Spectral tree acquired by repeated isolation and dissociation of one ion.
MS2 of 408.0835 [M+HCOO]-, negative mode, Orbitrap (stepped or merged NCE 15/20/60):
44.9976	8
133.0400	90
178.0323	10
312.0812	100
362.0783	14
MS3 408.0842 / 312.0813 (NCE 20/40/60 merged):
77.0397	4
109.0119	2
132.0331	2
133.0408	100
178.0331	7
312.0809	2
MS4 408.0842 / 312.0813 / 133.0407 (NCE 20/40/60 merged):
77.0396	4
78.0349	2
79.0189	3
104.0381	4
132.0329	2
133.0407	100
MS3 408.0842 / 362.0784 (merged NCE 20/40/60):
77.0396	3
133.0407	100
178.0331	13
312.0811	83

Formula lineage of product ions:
C18H16F2N3O4S-, minus C2H2F2O2 gives C16H14N3O2S-, minus C9H9NOS gives C7H5N2O-
C18H16F2N3O4S-, minus CH2O2 gives C17H14F2N3O2S-
FORMULA	C17H15F2N3O2S
SMILES	C(Cn1cc(-c2ccoc2)cn1)NC(=O)c1ccccc1SC(F)F
